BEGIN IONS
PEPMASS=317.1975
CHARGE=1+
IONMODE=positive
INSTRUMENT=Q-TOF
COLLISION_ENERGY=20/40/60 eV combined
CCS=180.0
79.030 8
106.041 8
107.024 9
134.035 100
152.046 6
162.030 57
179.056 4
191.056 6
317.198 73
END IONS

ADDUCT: [M+H]+
FORMULA: C17H24N4O2
FRAGMENTS: 191.056 C8H7N4O2+, 179.056 C7H7N4O2+, 162.030 C7H4N3O2+, 134.035 C6H4N3O+, 106.041 C5H4N3+
RDBE: 8
SMILES: CC(C)CC1CCCCCN1C(=O)c1ccc2[nH]c(=O)[nH]c2n1
